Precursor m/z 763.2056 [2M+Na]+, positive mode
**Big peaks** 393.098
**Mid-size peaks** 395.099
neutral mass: 370.1084
formula: C20H19ClN2O3
instrument: Bruker timsTOF Pro 2
collision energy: 20 eV
ccs: 259.3
